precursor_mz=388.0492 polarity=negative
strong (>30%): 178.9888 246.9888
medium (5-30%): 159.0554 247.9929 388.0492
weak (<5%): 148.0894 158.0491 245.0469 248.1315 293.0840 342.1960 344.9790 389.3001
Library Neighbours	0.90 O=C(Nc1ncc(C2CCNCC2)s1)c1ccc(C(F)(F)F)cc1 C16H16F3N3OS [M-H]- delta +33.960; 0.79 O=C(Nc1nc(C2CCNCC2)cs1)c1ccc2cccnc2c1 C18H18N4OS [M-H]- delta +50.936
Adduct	[M-H]-
Neutral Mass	389.0576
Formula	C16H15ClF3N3OS
Smiles	O=C(Nc1ncc(C2CCNCC2)s1)c1cc(C(F)(F)F)ccc1Cl
Instrument	Bruker timsTOF Pro 2
Collision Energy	40 eV
Ccs	192.0
